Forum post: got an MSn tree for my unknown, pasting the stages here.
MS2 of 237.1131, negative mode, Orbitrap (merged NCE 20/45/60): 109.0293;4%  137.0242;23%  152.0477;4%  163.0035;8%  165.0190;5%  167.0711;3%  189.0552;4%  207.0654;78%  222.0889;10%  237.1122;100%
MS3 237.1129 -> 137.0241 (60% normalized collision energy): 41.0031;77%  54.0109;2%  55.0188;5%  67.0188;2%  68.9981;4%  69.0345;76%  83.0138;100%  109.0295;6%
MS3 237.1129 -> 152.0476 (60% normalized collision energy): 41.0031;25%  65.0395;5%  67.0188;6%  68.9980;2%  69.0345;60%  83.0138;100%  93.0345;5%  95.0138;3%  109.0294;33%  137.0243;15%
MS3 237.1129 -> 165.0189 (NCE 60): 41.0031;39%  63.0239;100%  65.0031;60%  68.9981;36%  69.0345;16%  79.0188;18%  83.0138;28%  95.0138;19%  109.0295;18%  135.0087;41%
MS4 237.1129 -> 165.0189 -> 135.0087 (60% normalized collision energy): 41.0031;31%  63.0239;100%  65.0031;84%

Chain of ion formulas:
C13H17O4- -(C6H12O)-> C7H5O3-
C13H17O4- -(C5H9O)-> C8H8O3-
C13H17O4- -(C5H12)-> C8H5O4- -(CH2O)-> C7H3O3-
Which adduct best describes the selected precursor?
[M-H]-
Determine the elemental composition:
C13H18O4
Predicted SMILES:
CCCC(=O)c1c(OC)cc(O)c(CC)c1O
Chemical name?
Deoxyphomalone
Natural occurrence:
Leptosphaeria etheridgei
